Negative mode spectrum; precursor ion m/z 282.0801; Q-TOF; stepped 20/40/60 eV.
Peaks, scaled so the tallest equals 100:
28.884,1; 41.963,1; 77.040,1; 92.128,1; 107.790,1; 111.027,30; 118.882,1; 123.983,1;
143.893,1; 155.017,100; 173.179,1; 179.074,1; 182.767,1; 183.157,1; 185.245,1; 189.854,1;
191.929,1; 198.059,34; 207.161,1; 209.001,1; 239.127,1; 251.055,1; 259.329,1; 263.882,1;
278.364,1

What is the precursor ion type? [M-H]-
Deduce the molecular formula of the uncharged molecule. C13H17NO4S
Structure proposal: Cc1cc(C(=O)N2CCOC(CC(=O)O)C2)c(C)s1
